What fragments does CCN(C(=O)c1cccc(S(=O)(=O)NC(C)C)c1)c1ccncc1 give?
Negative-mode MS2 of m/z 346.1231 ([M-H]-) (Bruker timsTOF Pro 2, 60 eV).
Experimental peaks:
93.0469   100% <C5H5N2->
121.0762   64% <C7H9N2->
63.9627   50% <O2S->
122.0283   20% <C3H8NO2S->
64.9706   14% <HO2S->
78.0354   14% <C5H4N->
142.0669   8%
92.0277   7%
105.9966   7% <C2H4NO2S->
143.0643   6%
94.0305   6%
167.0605   6% <C11H7N2->
CCS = 182.7
